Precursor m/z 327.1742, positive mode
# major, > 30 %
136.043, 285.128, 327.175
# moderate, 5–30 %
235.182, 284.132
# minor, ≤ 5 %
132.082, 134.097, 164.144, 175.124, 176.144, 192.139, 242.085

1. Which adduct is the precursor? [M+H]+
2. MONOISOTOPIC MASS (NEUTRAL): 326.1664
3. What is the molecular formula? C16H26N2O3S
4. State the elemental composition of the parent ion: C16H27N2O3S+
5. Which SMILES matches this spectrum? CCS(=O)(=O)N(C)CC(=O)N(c1cc(C)ccc1C)C(C)C
6. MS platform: Bruker timsTOF Pro 2
7. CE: 20 eV
8. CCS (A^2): 174.7
